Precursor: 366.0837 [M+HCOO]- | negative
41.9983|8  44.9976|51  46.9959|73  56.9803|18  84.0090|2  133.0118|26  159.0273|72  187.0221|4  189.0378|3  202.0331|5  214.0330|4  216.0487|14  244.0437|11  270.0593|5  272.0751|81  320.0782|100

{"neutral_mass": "321.0857", "candidate_formulas": "C16H19NO2S2 (-0.7 ppm), C10H18F3NO5S (-0.9 ppm), C10H12N9O2P (+1.1 ppm), C8H12F5N5O3 (-1.7 ppm), C8H13ClFN9O2 (-3.1 ppm); 30 CHNOPSFCl formulas within 5 ppm", "formula": "C16H19NO2S2", "fragments": "320.0782 C16H18NO2S2-; 272.0751 C15H14NO2S-; 244.0437 C13H10NO2S-; 216.0487 C12H10NOS-; 159.0273 C10H7S-; 56.9803 C2HS-; 46.9959 CH3S-; 41.9983 CNO-", "diagnostic_ions": "41.9983 = cyanate", "smiles": "CSCCC(O)CNC(=O)c1ccc(-c2ccsc2)cc1", "instrument": "Orbitrap ID-X, MSn scans merged into one pseudo-MS2", "collision_energy": "NCE 15/20/40/60 merged"}
